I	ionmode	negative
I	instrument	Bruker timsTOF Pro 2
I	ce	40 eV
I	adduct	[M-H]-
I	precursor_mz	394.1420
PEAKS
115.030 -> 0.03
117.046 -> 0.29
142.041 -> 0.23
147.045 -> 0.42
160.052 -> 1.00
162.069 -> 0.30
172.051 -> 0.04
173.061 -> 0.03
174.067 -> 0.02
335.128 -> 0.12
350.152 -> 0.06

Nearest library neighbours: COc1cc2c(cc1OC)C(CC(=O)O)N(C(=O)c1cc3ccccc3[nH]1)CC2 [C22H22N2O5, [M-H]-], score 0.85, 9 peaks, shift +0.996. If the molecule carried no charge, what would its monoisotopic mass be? 395.1481. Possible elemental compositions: C21H21N3O5 (+2.9 ppm), C11H19F6N7O2 (-3.0 ppm), C18H25ClF3NO3 (+4.5 ppm), C16H22ClN7O3 (+5.1 ppm); 122 CHNOPSFCl formulas within 10 ppm. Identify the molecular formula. C21H21N3O5. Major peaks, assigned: 162.069 C8H8N3O-; 160.052 C8H6N3O-; 147.045 C9H7O2-; 142.041 C8H4N3-; 117.046 C7H5N2-. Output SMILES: COc1cc2c(cc1OC)C(CC(=O)O)N(C(=O)c1cccc3cn[nH]c13)CC2.
